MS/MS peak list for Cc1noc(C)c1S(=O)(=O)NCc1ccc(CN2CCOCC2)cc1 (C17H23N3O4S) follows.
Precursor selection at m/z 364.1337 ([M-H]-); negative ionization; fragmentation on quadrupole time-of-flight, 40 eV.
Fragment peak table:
364.1369 84
269.0969 38
256.1466 14
251.0906 14
251.0848 21
197.0856 26
176.1078 28
170.0853 15
160.0064 18
123.0563 100
116.0503 15
96.0467 63
82.0318 13
81.0479 21
64.9704 63
63.9643 73
